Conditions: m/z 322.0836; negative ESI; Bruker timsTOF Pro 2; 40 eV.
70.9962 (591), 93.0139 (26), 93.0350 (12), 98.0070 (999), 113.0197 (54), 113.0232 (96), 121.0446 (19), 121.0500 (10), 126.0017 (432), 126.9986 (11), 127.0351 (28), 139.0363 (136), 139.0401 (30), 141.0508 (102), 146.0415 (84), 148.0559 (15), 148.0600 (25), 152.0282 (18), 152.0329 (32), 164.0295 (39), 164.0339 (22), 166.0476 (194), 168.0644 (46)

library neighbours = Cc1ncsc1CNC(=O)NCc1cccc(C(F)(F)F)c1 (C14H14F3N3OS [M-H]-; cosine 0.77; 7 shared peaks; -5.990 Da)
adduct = [M-H]-
candidate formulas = C15H15F2N3OS (+1.5 ppm), C18H9N7 (-3.3 ppm), C7H20ClFN5O4P (-5.2 ppm), C17H13F4NO (-7.6 ppm), C13H19ClFNO5 (-8.4 ppm); 65 CHNOPSFCl formulas within 10 ppm
formula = C15H15F2N3OS
fragments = 166.0476 C9H6F2N-; 146.0415 C9H5FN-; 139.0363 C8H5F2-; 126.0017 C5H4NOS-; 98.0070 C4H4NS-
smiles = Cc1ncsc1CNC(=O)N1CCc2c(F)cc(F)cc2C1
